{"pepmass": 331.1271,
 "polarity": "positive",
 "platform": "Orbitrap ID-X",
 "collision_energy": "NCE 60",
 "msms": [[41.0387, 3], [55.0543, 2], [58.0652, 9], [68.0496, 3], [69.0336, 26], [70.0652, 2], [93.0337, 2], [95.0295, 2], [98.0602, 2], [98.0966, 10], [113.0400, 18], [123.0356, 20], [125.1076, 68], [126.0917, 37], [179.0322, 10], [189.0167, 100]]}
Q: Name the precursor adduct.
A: [M+H]+
Q: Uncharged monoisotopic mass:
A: 330.1191
Q: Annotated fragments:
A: 189.0167 C8H4F3O2+; 126.0917 C7H12NO+; 125.1076 C7H13N2+
Q: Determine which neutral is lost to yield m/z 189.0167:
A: C7H14N2O
Q: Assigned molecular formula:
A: C15H17F3N2O3
Q: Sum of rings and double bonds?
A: 7
Q: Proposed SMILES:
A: CC(CN1CCCC1=O)NC(=O)c1ccc(OC(F)(F)F)cc1
